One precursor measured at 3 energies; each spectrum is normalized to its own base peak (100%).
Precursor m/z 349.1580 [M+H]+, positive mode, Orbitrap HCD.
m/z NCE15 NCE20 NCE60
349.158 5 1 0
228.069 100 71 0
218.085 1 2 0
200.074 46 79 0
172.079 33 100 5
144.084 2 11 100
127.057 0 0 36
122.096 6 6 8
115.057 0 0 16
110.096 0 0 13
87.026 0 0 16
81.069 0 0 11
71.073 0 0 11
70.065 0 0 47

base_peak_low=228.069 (C10H14NO3S+); base_peak_high=144.084 (C7H14NS+)
Q: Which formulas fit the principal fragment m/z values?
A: 228.069 C10H14NO3S+; 200.074 C9H14NO2S+; 172.079 C8H14NOS+; 144.084 C7H14NS+; 127.057 C7H11S+; 115.057 C6H11S+; 110.096 C7H12N+; 87.026 C4H7S+
Q: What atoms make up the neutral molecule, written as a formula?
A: C18H24N2O3S
Q: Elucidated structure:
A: CCC1SC(CC)C(=O)N(CC(=O)Nc2cccc(C)c2C)C1=O
